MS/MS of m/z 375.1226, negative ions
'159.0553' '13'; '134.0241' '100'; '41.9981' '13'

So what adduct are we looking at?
[M+Cl]-
Monoisotopic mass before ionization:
340.1535
Which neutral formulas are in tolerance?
C18H20N4O3 (-1.0 ppm), C13H21ClN8O (+1.5 ppm), C15H29FO3S2 (-3.0 ppm), C15H21FN4O4 (-4.4 ppm); 26 CHNOPSFCl formulas within 5 ppm
Molecular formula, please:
C18H20N4O3
What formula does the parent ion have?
C18H20ClN4O3-
Fragmentation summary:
134.0241 C7H4NO2-, 41.9981 CNO-
Structure, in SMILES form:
COc1ccc(NC(=O)Cn2c(C)cc(-c3nnc(C)o3)c2C)cc1
MS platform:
Orbitrap ID-X
Which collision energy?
NCE 60%
